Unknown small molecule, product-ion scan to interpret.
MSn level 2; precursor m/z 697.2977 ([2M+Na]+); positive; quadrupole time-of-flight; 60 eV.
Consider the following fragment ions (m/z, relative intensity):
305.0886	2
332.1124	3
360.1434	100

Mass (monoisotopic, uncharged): 337.1539. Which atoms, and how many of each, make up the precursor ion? C36H38N10NaO4+. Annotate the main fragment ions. 360.1434 C18H19N5NaO2+. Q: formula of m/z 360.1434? C18H19N5NaO2+. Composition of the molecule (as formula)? C18H19N5O2. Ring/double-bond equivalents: 12. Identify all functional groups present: amide; benzene ring; pyrimidine. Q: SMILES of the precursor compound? Cc1ccnc2nc(C(=O)NCc3ccccc3OC3CCC3)nn12.
